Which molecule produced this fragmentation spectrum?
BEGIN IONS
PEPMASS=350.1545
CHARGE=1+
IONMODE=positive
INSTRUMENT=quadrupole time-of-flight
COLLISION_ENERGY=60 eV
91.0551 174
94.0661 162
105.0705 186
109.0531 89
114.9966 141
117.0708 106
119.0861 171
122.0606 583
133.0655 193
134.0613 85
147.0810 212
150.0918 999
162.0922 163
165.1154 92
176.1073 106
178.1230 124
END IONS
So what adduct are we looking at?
[M+H]+
Identify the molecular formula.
C17H23N3O3S
Which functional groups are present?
phenol; aniline nitrogen; sulfonamide; benzene ring; pyrazole
Compound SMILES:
CC(C)(C)c1cccc(NS(=O)(=O)c2cnn(C3CCC3)c2)c1O
Known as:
N-(3-tert-butyl-2-hydroxyphenyl)-1-cyclobutyl-1H-pyrazole-4-sulfonamide
